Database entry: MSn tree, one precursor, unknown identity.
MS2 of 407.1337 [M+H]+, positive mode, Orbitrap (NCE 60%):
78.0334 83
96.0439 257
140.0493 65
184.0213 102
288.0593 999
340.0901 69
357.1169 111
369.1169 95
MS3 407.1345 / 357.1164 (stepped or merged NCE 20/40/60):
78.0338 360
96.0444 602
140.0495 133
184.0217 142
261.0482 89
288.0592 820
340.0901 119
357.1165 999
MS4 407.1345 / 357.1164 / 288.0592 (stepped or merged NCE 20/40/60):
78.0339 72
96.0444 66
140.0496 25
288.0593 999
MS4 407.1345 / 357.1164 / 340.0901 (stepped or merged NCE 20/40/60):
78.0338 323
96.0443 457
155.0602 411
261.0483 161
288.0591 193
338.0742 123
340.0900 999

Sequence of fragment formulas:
C22H20FN4OS+, minus CH3FO gives C21H17N4S+, minus C4H7N gives C17H10N3S+
C22H20FN4OS+, minus CH3FO gives C21H17N4S+, minus H3N gives C21H14N3S+
formula	C22H19FN4OS
smiles	OCC1(F)CCN(c2nc(-c3ccccn3)nc3scc(-c4ccccc4)c23)C1
